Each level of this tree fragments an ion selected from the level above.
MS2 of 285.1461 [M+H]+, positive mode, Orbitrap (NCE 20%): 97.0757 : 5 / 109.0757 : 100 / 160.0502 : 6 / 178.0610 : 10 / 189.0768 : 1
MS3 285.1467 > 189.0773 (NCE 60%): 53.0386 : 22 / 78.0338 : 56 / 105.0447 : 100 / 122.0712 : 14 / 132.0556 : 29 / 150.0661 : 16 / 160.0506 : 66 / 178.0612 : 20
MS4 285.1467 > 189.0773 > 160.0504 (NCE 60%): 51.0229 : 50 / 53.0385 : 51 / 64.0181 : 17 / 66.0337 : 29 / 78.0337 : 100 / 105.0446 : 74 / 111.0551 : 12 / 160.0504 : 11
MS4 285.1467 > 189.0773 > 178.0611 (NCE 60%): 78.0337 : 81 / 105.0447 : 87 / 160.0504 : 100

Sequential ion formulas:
C14H17N6O+ -(C5H8N2)-> C9H9N4O+ -(CH3N)-> C8H6N3O+
{"formula": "C14H16N6O", "smiles": "Cc1ccn2ncc(C(=O)NCc3cnn(C)c3C)c2n1"}
